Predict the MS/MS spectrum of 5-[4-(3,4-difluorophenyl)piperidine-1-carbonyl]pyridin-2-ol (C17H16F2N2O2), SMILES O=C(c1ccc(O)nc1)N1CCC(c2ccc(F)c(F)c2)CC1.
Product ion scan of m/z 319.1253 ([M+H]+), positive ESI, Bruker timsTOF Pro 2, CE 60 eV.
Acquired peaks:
127.036 (1.00)
153.052 (0.72)
78.035 (0.58)
124.041 (0.47)
133.045 (0.35)
106.030 (0.31)
141.052 (0.29)
151.036 (0.18)
146.053 (0.15)
96.045 (0.14)
94.029 (0.12)
95.014 (0.09)
166.059 (0.08)
70.030 (0.07)
134.061 (0.06)
152.044 (0.06)
